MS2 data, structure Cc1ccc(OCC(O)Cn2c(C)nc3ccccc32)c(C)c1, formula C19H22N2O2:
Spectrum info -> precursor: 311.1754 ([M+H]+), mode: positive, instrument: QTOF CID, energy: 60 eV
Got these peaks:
Large (over 30%): m/z 131.0612 [C8H7N2+] / 145.0771 [C9H9N2+]
Medium (5 to 30%): m/z 92.0509 / 104.0507 / 133.0766 [C8H9N2+] / 146.0841 [C9H10N2+] / 157.0768 [C10H9N2+] / 173.1083 [C11H13N2+]
Small (up to 5%): m/z 77.0402 [C6H5+] / 91.0553 [C7H7+] / 105.0710 [C8H9+] / 175.0873 [C10H11N2O+]
